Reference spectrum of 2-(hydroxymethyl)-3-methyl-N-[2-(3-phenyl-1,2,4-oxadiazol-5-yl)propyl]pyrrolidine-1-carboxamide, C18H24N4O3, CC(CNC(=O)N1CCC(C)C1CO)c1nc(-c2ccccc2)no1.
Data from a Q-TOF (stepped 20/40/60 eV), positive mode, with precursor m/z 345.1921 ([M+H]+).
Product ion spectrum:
strong (>30%): 204.114 345.193 116.108 142.087 119.061
medium (5-30%): 175.088 81.070 98.097 99.081 230.093 104.050 159.114 187.088 114.092 82.067 79.055
